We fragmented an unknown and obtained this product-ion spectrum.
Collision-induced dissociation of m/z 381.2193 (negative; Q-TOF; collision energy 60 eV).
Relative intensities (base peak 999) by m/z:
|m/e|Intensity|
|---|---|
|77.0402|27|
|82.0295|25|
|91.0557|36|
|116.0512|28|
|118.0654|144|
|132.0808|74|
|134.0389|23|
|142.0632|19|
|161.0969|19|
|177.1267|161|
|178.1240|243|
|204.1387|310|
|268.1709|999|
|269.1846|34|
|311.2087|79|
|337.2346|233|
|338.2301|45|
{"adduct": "[M-H]-", "formula": "C23H30N2O3", "smiles": "O=C(O)c1ccc(CN2CCN(C(=O)C34CC5CC(CC(C5)C3)C4)CC2)cc1", "name": "4-{[4-(adamantane-1-carbonyl)piperazin-1-yl]methyl}benzoic acid"}
